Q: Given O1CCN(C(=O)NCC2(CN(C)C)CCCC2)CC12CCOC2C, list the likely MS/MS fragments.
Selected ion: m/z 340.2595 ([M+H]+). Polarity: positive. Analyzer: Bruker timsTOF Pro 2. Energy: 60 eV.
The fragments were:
strong (>30%): 95.0865 [C7H11+] 183.1502 [C10H19N2O+]
medium (5-30%): 70.0303 [C3H4NO+] 77.0398 [C6H5+] 81.0712 [C6H9+] 88.0403 [C3H6NO2+] 91.0553 [C7H7+] 93.0708 [C7H9+] 97.0659 [C6H9O+] 114.0922 [C6H12NO+] 140.1441 [C9H18N+]
weak (<5%): 67.0558 [C5H7+] 79.0557 [C6H7+] 86.0608 [C4H8NO+] 98.0609 [C5H8NO+]
